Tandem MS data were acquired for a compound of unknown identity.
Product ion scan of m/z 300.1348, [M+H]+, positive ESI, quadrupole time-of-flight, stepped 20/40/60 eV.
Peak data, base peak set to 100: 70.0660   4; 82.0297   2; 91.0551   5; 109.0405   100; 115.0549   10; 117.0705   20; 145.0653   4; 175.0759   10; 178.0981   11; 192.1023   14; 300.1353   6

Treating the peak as [M+H]+ leaves a neutral of 300.1348 - 1.0073 = 299.1275 Da.
Accurate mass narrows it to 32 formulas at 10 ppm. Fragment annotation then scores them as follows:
C9H17N9OS -0.5 ppm, 100%
C16H17N3O3 +1.8 ppm, 100%
C13H18FN3O4 -2.0 ppm, 100%
C11H18ClN7O +4.6 ppm, 100%
C10H18N7O2P +5.2 ppm, 100%
Tied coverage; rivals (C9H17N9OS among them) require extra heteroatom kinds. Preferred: C16H17N3O3, +1.8 ppm, RDBE 10.
Taking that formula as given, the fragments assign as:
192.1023 C11H14NO2+, loss of C5H4N2O
178.0981 C9H12N3O+, loss of C7H6O2
175.0759 C11H11O2+, loss of C5H7N3O
145.0653 C10H9O+, loss of C6H9N3O2
117.0705 C9H9+, loss of C7H9N3O3
115.0549 C9H7+, loss of C7H11N3O3
109.0405 C5H5N2O+, loss of C11H13NO2
91.0551 C7H7+, loss of C9H11N3O3; benzyl/tropylium
70.0660 C4H8N+, loss of C12H10N2O3; pyrrolinium (proline/pyrrolidine immonium)
Fragment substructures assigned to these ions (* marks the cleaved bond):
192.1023 *N1CCCC1c1ccc2c(c1)OCO2
178.0981 *C1CCCN1C(=O)c1cn[nH]c1C
175.0759 *CCCC(*)c1ccc2c(c1)OCO2
109.0405 *C(=O)c1cn[nH]c1C
Pretty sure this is Cc1[nH]ncc1C(=O)N1CCCC1c1ccc2c(c1)OCO2 - formula checks out as C16H17N3O3.
